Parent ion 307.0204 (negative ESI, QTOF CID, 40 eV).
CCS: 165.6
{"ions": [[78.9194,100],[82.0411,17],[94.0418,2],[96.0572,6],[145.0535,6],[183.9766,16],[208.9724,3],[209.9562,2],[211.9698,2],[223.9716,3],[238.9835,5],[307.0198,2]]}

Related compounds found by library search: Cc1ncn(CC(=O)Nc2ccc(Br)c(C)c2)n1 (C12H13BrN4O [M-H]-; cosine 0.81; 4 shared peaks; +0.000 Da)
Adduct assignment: [M-H]-
What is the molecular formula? C12H13BrN4O
Fingerprint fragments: 78.9194 = bromide
In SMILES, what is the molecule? Cc1cn(CC(=O)Nc2ccc(Br)c(C)c2)nn1
